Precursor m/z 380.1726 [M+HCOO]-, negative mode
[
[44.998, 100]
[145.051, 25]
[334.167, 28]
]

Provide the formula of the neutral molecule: C19H21N5O. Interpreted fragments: 334.167 C19H20N5O-. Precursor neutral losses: CH2O2 (formic acid from the adduct) to 334.167. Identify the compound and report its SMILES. n1ccncc1-c1ccn(CCNC(=O)C(CC)c2ccccc2)n1. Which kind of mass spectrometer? Orbitrap ID-X. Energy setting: stepped or merged NCE 15/20/60.
